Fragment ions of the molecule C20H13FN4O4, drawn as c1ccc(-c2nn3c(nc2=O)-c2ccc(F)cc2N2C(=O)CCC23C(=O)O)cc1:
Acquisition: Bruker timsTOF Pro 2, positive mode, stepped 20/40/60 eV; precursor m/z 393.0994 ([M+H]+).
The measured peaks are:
[77.039,0.12][C6H5+]  [104.050,0.07]  [119.061,0.17]  [147.038,0.06]  [148.056,0.11][C9H7FN+]  [160.046,0.08]  [162.072,0.06][C10H9FN+]  [173.051,0.10]  [174.060,0.03]  [175.067,0.38]  [190.079,0.08]  [203.062,0.05]  [216.057,0.03]  [218.073,0.05]  [263.097,0.03]  [291.095,0.09]  [293.120,0.12][C17H14FN4+]  [321.115,0.53][C18H14FN4O+]  [349.110,0.30][C19H14FN4O2+]  [393.100,1.00][C20H14FN4O4+]
